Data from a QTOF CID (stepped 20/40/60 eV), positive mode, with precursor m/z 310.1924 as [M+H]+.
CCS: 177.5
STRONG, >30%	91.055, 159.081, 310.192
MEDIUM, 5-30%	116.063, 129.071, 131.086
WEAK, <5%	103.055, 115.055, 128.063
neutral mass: 309.1841
candidate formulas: C18H28ClNO (-2.6 ppm), C19H23N3O (+3.3 ppm), C13H25F2N3O3 (-4.1 ppm), C15H29ClFNO2 (-6.3 ppm), C16H27N3OS (-7.6 ppm); 14 CHNOPSFCl formulas within 10 ppm
formula: C19H23N3O
fragments: 159.081 C11H11O+, 131.086 C10H11+, 129.071 C10H9+, 116.063 C9H8+, 91.055 C7H7+
diagnostic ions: 91.055 = benzyl/tropylium
smiles: O=C(c1ccc2c(c1)CCCC2)N1CCCC(c2ccn[nH]2)C1
